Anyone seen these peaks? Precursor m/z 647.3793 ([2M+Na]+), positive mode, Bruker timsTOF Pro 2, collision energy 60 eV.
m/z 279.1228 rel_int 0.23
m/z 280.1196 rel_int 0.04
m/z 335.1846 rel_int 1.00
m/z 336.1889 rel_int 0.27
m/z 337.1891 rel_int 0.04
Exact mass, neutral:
312.1950
Elemental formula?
C18H24N4O
Which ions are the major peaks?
335.1846 C18H24N4NaO+, 279.1228 C14H16N4NaO+
What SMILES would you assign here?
n1(C(C)(C)C)nc(C(=O)N2CCCC2c2ccccn2)cc1C
